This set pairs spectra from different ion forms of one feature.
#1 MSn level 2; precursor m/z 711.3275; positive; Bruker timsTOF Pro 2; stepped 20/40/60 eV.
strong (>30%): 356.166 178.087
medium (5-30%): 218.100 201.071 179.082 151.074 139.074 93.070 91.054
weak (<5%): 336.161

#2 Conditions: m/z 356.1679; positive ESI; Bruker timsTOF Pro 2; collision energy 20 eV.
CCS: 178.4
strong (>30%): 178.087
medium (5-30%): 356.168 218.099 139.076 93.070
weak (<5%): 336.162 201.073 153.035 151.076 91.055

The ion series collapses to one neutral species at 355.1601 from 711.3275 as [2M+H]+; 355.1606 from 356.1679 as [M+H]+.
Q: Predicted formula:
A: C18H23F2NO4
Q: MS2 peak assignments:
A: from the [2M+H]+ precursor, 336.161 C18H23FNO4+, 178.087 C10H12NO2+, 139.074 C8H11O2+, 93.070 C7H9+, 91.054 C7H7+
Q: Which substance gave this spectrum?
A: N-{[2-(difluoromethoxy)-3-ethoxyphenyl]methyl}-6-oxaspiro[2.5]octane-1-carboxamide
Q: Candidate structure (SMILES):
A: CCOc1cccc(CNC(=O)C2CC23CCOCC3)c1OC(F)F
